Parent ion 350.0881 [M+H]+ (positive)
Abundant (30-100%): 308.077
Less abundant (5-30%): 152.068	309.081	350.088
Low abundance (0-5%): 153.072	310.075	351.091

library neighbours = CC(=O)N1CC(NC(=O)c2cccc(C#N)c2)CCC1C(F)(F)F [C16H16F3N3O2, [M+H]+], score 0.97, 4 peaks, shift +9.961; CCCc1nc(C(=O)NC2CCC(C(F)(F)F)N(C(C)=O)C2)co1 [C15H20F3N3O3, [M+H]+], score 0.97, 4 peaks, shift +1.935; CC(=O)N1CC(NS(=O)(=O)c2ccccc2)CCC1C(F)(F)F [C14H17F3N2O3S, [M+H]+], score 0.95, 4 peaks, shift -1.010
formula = C14H15ClF3N3O2
fragments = 308.077 C12H14ClF3N3O+, 152.068 C6H9F3N+
neutral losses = C2H2O (ketene) to 308.077
smiles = CC(=O)N1CC(NC(=O)c2ccncc2Cl)CCC1C(F)(F)F
instrument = Bruker timsTOF Pro 2
collision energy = 20 eV
ccs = 172.6
